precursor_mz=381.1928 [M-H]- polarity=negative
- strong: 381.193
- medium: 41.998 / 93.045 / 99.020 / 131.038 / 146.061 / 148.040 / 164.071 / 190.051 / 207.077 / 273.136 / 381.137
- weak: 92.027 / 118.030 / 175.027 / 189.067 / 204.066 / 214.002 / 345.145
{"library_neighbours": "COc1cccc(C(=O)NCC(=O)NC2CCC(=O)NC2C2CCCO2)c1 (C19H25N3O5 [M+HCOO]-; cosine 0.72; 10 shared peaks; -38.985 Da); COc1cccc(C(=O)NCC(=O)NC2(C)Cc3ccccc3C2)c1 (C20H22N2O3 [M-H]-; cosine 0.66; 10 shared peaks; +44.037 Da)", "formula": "C21H26N4O3", "fragments": "273.136 C14H17N4O2-, 207.077 C10H11N2O3-, 190.051 C10H8NO3-", "diagnostic_ions": "41.998 = cyanate", "rdbe": "11", "smiles": "COc1cccc(C(=O)NCC(=O)NCC2CCN(c3ccncc3)CC2)c1", "instrument": "Orbitrap ID-X, MSn scans merged into one pseudo-MS2", "collision_energy": "merged NCE 20/40/45/60"}
